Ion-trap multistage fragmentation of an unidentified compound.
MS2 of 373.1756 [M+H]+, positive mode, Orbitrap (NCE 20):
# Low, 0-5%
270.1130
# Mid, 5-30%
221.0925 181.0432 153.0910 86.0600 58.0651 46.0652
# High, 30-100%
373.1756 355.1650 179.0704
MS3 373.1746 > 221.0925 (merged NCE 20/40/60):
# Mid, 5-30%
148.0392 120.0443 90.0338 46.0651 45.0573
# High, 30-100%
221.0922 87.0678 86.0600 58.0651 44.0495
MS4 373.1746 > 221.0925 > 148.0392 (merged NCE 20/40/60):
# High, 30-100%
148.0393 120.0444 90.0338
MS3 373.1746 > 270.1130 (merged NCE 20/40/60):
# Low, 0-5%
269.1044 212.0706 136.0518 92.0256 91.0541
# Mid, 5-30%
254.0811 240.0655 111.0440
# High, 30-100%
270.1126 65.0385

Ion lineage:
C20H25N2O5+ -(C9H12O2)-> C11H13N2O3+ -(C3H7NO)-> C8H6NO2+
C20H25N2O5+ -(C4H9NO2)-> C16H16NO3+
- Empirical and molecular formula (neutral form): C20H24N2O5
- Compound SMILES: COc1cc(C(=O)Nc2cccc(OCC(=O)N(C)C)c2)cc(OC)c1C
